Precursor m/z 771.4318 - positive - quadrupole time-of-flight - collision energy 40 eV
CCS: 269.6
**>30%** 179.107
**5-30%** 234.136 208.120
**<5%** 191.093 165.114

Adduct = [2M+H]+
Formula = C20H27N5O3
Groups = methoxy, aniline nitrogen, urea, benzene ring, piperazine, pyrimidine
Smiles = COc1c(OC)ccc(C(C)NC(=O)N2CCN(c3ncccn3)CC2)c1C
